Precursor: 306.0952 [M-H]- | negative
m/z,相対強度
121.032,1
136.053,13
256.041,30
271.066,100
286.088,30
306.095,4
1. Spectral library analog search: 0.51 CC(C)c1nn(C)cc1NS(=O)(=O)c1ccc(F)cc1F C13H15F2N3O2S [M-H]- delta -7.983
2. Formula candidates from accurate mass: C16H15F2NO3 (+1.6 ppm), C11H15F6NO2 (+5.8 ppm), C11H18FN3O4S (+7.4 ppm); 41 CHNOPSFCl formulas within 10 ppm
3. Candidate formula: C16H15F2NO3
4. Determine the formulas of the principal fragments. 286.088 C16H13FNO3-; 271.066 C15H10FNO3-; 256.041 C14H7FNO3-
5. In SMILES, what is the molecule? COc1ccc(CC(=O)Nc2ccc(F)cc2F)cc1OC
6. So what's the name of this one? N-(2,4-difluorophenyl)-2-(3,4-dimethoxyphenyl)acetamide
7. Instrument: Bruker timsTOF Pro 2
8. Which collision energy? 20 eV
9. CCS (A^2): 172.4
